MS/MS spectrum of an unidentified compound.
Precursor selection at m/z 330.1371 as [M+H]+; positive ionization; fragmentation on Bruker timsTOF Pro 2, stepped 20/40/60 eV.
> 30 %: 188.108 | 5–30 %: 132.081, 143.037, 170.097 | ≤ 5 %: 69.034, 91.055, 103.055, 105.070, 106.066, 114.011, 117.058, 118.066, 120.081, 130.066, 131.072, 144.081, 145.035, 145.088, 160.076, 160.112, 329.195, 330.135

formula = C18H20ClN3O
smiles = CC(NCc1ccncc1Cl)c1cccc(N2CCCC2=O)c1
name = 1-[3-(1-{[(3-chloropyridin-4-yl)methyl]amino}ethyl)phenyl]pyrrolidin-2-one
